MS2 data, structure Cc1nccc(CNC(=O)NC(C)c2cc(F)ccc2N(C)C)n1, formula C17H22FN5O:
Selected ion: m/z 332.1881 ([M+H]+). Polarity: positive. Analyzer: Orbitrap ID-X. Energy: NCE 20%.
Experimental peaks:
High: 166.103 [C10H13FN+], 209.109 [C11H14FN2O+]. Mid: 124.087 [C6H10N3+]. Low: 150.066 [C7H8N3O+].
